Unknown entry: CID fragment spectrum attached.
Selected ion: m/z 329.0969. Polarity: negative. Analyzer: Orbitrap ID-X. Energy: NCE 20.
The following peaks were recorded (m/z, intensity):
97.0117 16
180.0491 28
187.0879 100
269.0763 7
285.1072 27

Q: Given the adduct [M-H]-, what is the neutral mass? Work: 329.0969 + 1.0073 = 330.1042 Da.
How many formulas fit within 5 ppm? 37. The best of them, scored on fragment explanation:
C8H20FN6O3PS +0.8 ppm, 100%
C17H18N2O3S +1.1 ppm, 100%
C14H19FN2O4S -2.4 ppm, 85%
Result: C17H18N2O3S (+1.1 ppm, RDBE 10). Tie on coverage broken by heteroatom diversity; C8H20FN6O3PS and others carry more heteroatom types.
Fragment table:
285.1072 C16H17N2OS-, loss of carbon dioxide (CO2)
269.0763 C15H13N2OS-, loss of C2H4O2
187.0879 C11H11N2O-, loss of C6H6O2S
180.0491 C9H10NOS-, loss of C8H7NO2
97.0117 C5H5S-, loss of C12H12N2O3
The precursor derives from 3-{[methyl(2-oxo-1-phenylpyrrolidin-3-yl)amino]methyl}thiophene-2-carboxylic acid (C17H18N2O3S), SMILES C1(=O)C(N(C)Cc2ccsc2C(=O)O)CCN1c1ccccc1.
Mirror-image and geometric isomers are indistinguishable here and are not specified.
